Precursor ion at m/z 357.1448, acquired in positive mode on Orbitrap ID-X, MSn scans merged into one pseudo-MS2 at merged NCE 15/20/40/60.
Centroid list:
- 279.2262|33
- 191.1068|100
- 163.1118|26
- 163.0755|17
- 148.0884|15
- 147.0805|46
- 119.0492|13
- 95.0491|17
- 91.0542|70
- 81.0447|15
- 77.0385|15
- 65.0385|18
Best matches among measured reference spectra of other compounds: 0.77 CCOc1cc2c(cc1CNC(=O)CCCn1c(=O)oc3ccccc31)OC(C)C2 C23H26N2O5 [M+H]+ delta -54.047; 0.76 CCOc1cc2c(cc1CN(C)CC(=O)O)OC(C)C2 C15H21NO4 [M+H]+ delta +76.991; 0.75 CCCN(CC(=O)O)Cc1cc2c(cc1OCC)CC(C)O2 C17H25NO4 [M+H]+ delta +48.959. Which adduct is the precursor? [M+H]+. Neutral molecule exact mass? 356.1372. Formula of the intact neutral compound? C19H20N2O5. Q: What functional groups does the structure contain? carboxylic acid, amide, benzene ring, pyridine. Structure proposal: CCOc1cc2c(cc1CNC(=O)c1cccc(C(=O)O)n1)OC(C)C2.
